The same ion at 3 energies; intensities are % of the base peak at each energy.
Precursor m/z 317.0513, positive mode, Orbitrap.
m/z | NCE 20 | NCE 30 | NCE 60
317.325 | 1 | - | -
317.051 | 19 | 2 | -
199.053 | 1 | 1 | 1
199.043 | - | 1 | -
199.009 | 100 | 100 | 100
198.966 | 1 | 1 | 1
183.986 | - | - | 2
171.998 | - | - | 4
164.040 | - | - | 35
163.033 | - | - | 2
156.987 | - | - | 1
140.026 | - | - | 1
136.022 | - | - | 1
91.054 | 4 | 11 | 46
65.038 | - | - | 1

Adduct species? [M+H]+
Can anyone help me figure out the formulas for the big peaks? 199.009 C8H8ClN2S+, 164.040 C8H8N2S+, 91.054 C7H7+
Neutral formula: C16H13ClN2OS
Enter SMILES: Cc1cc2sc(NC(=O)Cc3ccccc3)nc2cc1Cl
